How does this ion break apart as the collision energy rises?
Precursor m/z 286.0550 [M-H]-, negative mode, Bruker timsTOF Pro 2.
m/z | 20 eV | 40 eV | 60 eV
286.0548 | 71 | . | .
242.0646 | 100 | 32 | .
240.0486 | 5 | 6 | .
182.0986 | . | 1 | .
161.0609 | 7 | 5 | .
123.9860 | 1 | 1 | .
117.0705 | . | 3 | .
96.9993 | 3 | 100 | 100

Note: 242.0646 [C14H12NOS-] is the top peak at low CE, replaced by 96.9993 [C4H3NS-] once the energy is high.
{"fragments": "242.0646 C14H12NOS-; 96.9993 C4H3NS-", "formula": "C15H13NO3S", "smiles": "O=C(Nc1sccc1C(=O)O)c1ccc2c(c1)CCC2"}
